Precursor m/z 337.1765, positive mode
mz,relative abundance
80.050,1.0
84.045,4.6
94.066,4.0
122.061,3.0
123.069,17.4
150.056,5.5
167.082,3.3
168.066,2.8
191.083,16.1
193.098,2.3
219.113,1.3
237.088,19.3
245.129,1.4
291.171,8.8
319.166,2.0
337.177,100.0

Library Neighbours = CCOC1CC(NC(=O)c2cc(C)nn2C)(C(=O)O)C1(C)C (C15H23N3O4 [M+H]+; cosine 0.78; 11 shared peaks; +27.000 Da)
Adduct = [M+H]+
Formula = C17H24N2O5
Precursor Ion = C17H25N2O5+
Groups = carboxylic acid; amide
Smiles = CCOC1CC(NC(=O)c2oc(C3CC3)nc2C)(C(=O)O)C1(C)C
Instrument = Bruker timsTOF Pro 2
Collision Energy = stepped 20/40/60 eV
Ccs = 188.2
